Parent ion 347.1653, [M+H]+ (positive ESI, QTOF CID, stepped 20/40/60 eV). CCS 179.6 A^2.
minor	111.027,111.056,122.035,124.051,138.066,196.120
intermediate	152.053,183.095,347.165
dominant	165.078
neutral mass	346.1576
fragments	183.095 C9H15N2S+; 165.078 C7H9N4O+; 152.053 C8H10NS+; 124.051 C5H6N3O+; 111.027 C6H7S+
formula	C16H22N6OS
name	1-[4-(dimethylamino)pyrimidin-5-yl]-3-methyl-3-(2-methyl-4,5,6,7-tetrahydro-1,3-benzothiazol-7-yl)urea
smiles	Cc1nc2c(s1)C(N(C)C(=O)Nc1cncnc1N(C)C)CCC2
